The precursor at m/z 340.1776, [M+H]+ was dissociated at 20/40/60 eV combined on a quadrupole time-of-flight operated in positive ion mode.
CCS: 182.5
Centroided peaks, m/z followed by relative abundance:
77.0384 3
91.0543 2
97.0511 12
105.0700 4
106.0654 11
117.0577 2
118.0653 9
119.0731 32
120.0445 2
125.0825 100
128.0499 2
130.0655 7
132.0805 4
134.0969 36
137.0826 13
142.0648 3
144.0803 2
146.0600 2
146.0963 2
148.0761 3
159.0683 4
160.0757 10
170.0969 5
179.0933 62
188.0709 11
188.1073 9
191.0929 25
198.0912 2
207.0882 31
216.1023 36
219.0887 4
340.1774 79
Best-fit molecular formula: C18H21N5O2. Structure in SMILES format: CCc1ccccc1N1CC(C(=O)N2CCCn3ncnc32)CC1=O.
